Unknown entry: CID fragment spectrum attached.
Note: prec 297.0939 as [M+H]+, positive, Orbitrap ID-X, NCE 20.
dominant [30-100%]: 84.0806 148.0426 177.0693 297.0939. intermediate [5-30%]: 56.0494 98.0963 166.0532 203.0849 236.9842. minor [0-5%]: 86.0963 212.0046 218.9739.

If [M+H]+ is correct, the neutral compound is 297.0939 - 1.0073 = 296.0866 Da.
Within 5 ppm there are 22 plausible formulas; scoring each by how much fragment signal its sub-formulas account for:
C8H14F2N6O2S -0.3 ppm, 95%
C10H20N2O4S2 +0.6 ppm, 95%
C9H18FN4O2PS -2.0 ppm, 93%
C11H13FN6OS +3.6 ppm, 48%
Tied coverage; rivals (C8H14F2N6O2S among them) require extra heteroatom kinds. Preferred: C10H20N2O4S2, +0.6 ppm, RDBE 2.
Which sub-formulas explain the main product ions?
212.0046 C5H10NO4S2+, loss of piperidine (C5H11N)
203.0849 C8H15N2O2S+, loss of C2H6O2S
177.0693 C6H13N2O2S+, loss of C4H8O2S
148.0426 C5H10NO2S+, loss of C5H11NO2S
84.0806 C5H10N+, loss of C5H11NO4S2; tetrahydropyridinium (piperidine type)
56.0494 C3H6N+, loss of C7H15NO4S2
Substructure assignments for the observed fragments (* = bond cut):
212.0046 *S(=O)(=O)N1CC(S(=O)(=O)CC)C1
203.0849 *C1CN(S(=O)(=O)N2CCCCC2)C1
84.0806 *N1CCCCC1
56.0494 *C1CN(*)C1
Answer: C10H20N2O4S2, CCS(=O)(=O)C1CN(S(=O)(=O)N2CCCCC2)C1
